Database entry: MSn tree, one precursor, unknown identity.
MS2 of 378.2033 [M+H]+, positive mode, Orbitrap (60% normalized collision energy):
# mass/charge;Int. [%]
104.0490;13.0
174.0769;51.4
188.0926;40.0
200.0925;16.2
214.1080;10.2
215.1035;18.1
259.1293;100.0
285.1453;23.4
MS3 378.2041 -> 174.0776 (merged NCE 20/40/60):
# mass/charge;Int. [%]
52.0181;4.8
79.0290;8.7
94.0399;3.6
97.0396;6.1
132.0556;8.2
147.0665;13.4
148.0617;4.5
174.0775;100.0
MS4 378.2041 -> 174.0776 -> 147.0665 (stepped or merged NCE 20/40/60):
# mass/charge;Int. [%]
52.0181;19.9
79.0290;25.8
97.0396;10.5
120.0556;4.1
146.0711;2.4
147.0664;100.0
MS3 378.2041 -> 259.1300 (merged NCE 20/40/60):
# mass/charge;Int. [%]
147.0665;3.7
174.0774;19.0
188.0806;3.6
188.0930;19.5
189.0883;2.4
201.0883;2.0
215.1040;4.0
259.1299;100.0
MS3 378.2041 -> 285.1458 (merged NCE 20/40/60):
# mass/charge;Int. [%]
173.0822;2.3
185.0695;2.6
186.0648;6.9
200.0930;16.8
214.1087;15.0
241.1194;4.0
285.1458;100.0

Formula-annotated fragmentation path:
C20H24N7O+ -(C12H16N2O)-> C8H8N5+ -(CHN)-> C7H7N4+
C20H24N7O+ -(C8H9N)-> C12H15N6O+
C20H24N7O+ -(C6H7N)-> C14H17N6O+
{"formula": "C20H23N7O", "smiles": "c1ccc(N2CCN(c3nc(N4CCOCC4)c4nccnc4n3)CC2)cc1"}
